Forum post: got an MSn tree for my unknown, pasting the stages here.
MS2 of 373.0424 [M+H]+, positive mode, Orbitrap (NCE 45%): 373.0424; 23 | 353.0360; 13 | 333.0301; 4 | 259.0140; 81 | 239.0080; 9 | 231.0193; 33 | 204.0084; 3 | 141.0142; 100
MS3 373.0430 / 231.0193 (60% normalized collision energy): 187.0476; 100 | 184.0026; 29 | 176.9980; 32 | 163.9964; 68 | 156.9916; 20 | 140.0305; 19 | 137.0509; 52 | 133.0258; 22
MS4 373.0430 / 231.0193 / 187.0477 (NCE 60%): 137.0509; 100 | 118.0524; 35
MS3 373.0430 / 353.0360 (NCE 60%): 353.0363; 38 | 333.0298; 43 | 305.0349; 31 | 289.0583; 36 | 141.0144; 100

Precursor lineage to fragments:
C16H10F5N2OS+, minus C7H4F2O gives C9H6F3N2S+, minus CS gives C8H6F3N2+
C16H10F5N2OS+, minus FH gives C16H9F4N2OS+
{"formula": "C16H9F5N2OS", "smiles": "Cc1cc(C(F)(F)F)nc2sc(C(=O)c3ccc(F)cc3F)c(N)c12"}
